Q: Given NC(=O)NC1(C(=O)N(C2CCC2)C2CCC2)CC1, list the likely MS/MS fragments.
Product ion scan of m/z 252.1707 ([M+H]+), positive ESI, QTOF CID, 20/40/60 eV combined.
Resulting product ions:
s, over 30%: [155.1187 127.0511 126.1286 99.0559]
m, 5 to 30%: [252.1710 209.1655 181.0979 137.1082]
